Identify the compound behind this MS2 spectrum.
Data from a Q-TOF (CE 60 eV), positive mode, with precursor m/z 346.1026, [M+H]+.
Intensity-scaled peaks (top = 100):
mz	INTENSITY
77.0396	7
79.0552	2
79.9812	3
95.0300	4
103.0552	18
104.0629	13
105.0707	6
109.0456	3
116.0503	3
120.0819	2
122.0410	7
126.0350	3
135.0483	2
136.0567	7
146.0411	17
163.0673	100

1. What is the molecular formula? C17H16FN3O2S
2. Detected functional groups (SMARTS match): aniline nitrogen; sulfonamide; benzene ring; pyridine; aryl fluoride
3. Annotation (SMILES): CC(Nc1ccnc2cc(F)ccc12)c1cccc(S(N)(=O)=O)c1
